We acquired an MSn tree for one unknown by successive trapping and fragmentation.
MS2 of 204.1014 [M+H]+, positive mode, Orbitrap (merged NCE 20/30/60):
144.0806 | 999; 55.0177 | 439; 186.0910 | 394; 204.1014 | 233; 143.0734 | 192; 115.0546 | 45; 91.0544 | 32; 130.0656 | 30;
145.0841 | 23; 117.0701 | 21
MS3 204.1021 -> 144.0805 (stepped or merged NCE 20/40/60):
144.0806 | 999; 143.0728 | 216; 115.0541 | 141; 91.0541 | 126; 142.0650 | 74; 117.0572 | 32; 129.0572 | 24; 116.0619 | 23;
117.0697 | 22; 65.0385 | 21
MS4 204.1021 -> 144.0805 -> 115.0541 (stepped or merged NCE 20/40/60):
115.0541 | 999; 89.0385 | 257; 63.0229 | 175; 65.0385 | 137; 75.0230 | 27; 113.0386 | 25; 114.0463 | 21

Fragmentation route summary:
C12H14NO2+ -(C2H4O2)-> C10H10N+ -(CH3N)-> C9H7+
{"formula": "C12H13NO2", "smiles": "Cc1cccc2[nH]cc(CCC(=O)O)c12"}
